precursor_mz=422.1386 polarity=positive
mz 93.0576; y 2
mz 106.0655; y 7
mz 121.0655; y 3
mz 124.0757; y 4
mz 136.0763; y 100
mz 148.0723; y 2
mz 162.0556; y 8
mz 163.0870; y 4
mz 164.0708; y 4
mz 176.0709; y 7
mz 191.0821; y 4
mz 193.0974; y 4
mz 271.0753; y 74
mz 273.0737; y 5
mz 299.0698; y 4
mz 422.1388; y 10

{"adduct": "[M+H]+", "formula": "C19H23N3O6S", "smiles": "COc1cccc(NC(=O)CN(CC(=O)Nc2cccc(OC)c2)S(C)(=O)=O)c1", "instrument": "Bruker timsTOF Pro 2", "collision_energy": "20/40/60 eV combined", "ccs": "203.2"}
